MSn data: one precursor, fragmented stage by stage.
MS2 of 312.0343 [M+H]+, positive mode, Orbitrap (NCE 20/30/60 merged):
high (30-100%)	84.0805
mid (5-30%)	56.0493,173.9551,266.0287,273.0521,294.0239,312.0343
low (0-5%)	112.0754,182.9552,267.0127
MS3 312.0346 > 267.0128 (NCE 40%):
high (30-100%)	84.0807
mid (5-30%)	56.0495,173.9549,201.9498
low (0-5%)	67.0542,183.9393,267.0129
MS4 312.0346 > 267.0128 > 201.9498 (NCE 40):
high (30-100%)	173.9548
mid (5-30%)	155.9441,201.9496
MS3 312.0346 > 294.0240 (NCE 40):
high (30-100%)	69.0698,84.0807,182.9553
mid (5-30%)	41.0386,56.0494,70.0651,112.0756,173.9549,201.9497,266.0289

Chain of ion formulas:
C12H15BrN3O2+ -(CH3NO)-> C11H12BrN2O+
C12H15BrN3O2+ -(H2O)-> C12H13BrN3O+
Q: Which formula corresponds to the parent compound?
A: C12H14BrN3O2
Q: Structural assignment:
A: O=C(NC1CCCCNC1=O)c1ccc(Br)cn1
